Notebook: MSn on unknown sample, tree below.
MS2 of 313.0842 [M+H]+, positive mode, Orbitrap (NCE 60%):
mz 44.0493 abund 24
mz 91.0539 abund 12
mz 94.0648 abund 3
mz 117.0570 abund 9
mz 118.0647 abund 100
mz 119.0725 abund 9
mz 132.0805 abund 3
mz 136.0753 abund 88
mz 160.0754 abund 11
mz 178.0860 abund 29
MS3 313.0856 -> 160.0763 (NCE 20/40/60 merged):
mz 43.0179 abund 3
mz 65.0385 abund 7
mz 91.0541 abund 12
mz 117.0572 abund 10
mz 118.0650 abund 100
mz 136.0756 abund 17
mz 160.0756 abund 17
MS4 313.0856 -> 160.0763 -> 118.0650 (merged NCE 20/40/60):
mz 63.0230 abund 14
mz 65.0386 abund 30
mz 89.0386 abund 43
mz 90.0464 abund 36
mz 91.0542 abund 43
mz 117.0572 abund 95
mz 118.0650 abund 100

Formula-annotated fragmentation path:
C13H17N2O5S+ -(C3H7NO4S)-> C10H10NO+ -(C2H2O)-> C8H8N+
1. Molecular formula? C13H16N2O5S
2. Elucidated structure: CC(=O)N1CCc2ccc(S(=O)(=O)N(C)CC(=O)O)cc21
